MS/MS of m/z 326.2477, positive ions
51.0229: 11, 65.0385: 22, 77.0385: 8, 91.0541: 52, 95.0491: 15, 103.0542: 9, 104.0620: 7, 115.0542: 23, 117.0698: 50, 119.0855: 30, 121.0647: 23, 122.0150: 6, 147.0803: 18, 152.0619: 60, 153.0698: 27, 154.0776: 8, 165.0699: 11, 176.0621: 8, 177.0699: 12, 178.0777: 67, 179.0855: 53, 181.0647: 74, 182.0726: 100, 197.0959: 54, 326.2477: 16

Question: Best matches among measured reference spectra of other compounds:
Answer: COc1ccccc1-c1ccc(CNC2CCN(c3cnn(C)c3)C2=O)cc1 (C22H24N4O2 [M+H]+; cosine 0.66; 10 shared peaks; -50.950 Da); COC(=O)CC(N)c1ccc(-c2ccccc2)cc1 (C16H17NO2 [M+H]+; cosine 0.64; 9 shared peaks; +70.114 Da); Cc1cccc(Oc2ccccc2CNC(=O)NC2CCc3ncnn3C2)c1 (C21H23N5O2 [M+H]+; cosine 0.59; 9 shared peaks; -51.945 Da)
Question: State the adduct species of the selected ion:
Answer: [M+H]+
Question: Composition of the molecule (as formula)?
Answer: C22H31NO
Question: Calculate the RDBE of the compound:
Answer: 8
Question: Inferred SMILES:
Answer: Cc1ccc(O)c(C(CCN(C(C)C)C(C)C)c2ccccc2)c1
Question: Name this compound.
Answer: tolterodine
Question: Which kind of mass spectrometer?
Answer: Orbitrap ID-X, MSn scans merged into one pseudo-MS2
Question: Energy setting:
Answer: NCE 20/40/45/60 merged
